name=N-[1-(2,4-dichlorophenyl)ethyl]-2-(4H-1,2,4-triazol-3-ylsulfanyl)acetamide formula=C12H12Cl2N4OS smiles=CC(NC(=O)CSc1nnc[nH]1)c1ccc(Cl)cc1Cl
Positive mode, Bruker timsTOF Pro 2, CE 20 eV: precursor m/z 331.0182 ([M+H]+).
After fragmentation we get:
++ (5–30 %): m/z 331.0186; 114.0125
+++ (> 30 %): m/z 172.9924; 159.0340; 142.0074
